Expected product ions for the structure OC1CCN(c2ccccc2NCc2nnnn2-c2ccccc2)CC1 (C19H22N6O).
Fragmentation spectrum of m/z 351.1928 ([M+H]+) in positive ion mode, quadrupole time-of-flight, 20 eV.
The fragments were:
{351.193, 52} C19H23N6O+
{323.188, 2}
{222.103, 11}
{205.134, 100} C12H17N2O+
{187.124, 33} C12H15N2+
{185.108, 2} C12H13N2+
{161.108, 23} C10H13N2+
{149.108, 4} C9H13N2+
{133.076, 3} C8H9N2+
Collision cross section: 183.6
